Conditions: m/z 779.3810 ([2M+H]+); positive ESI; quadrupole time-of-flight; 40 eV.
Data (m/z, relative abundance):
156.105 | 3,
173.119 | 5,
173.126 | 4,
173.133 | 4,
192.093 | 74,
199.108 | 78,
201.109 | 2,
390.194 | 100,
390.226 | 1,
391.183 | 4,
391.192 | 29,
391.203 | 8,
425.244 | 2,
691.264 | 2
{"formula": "C19H24FN5O3", "smiles": "CN(C)C(=O)C1CCC(CNC(=O)NCc2ccc(-n3ccnc3)c(F)c2)O1", "name": "5-{[({[3-fluoro-4-(1H-imidazol-1-yl)phenyl]methyl}carbamoyl)amino]methyl}-N,N-dimethyloxolane-2-carboxamide"}
